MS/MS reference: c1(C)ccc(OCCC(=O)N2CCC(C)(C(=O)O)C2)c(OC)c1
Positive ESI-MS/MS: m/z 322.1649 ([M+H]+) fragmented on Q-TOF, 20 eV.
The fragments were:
mzs = [84.081,112.076,128.072,130.087,156.066,184.098,193.087,276.160,322.165]
intensities = [4,4,5,33,2,88,8,2,100]
